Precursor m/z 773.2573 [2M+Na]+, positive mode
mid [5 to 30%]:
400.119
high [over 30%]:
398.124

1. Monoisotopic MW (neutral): 375.1350
2. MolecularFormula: C19H22ClN3O3
3. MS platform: Bruker timsTOF Pro 2
4. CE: 20 eV
5. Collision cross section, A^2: 273.2
